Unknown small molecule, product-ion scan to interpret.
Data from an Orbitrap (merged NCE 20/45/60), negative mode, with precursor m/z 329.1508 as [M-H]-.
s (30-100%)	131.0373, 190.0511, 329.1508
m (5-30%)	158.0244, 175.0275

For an [M-H]- ion, the uncharged species has mass 329.1508 + 1.0073 = 330.1581 Da.
Considering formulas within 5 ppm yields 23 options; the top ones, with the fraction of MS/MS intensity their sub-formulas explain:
C18H22N2O4 +0.4 ppm, 100%
C16H24F2N2OS +1.0 ppm, 85%
C13H23ClN6O2 +3.0 ppm, 78%
C12H23N6O3P +3.5 ppm, 85%
Taking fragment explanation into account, C18H22N2O4 ranks highest (+0.4 ppm; RDBE 9).
The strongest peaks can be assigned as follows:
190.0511 C10H8NO3-, loss of C8H13NO
175.0275 C9H5NO3-, loss of C9H16NO
158.0244 C9H4NO2-, loss of C9H17NO2
131.0373 C8H5NO-, loss of C10H16NO3
Structural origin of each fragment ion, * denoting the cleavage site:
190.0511 *Nc1ccc2oc(C(=O)OC)cc2c1
175.0275 *Nc1ccc2oc(C(=O)O*)cc2c1
131.0373 *Nc1ccc2oc(*)cc2c1
Identified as methyl 5-[3-(piperidin-4-yl)propanamido]-1-benzofuran-2-carboxylate (C18H22N2O4); SMILES: COC(=O)c1cc2cc(NC(=O)CCC3CCNCC3)ccc2o1
